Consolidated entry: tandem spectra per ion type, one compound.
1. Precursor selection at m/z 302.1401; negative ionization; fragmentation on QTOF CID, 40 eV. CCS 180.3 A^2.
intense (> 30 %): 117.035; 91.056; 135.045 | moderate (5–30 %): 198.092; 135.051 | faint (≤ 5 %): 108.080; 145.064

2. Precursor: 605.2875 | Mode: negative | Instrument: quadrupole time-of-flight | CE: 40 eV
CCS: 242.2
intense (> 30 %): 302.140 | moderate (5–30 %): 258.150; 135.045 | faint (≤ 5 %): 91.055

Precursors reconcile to 303.1474 from 302.1401 as [M-H]-, 303.1474 from 605.2875 as [2M-H]-.
Predicted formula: C17H21NO4. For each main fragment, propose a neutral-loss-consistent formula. from the [M-H]- precursor, 198.092 C13H12NO-; 135.045 C8H7O2-; 117.035 C8H5O-; 91.056 C7H7-. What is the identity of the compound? 3-[({3-methoxyspiro[3.3]heptan-1-yl}carbamoyl)methyl]benzoic acid. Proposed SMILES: C(=O)(Cc1cccc(C(=O)O)c1)NC1CC(OC)C12CCC2.
